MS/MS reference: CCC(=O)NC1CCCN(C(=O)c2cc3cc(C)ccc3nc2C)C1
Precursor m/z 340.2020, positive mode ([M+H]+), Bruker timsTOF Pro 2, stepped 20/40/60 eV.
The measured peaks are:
129.071: 23%
141.058: 10%
156.082: 100%
184.077: 82%
340.202: 78%
CCS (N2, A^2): 182.5
